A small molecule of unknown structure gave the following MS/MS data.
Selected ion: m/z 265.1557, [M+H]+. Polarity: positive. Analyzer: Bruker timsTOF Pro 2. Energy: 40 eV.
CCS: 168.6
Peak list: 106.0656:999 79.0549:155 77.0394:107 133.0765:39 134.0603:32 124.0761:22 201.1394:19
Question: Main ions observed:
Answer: 134.0603 C8H8NO+, 133.0765 C8H9N2+, 106.0656 C7H8N+, 79.0549 C6H7+, 77.0394 C6H5+
Question: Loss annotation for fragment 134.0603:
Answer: C6H13NO2
Question: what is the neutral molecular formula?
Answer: C14H20N2O3
Question: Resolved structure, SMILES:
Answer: Cc1cc(C)nc(C(=O)NC(CC(C)C)C(=O)O)c1
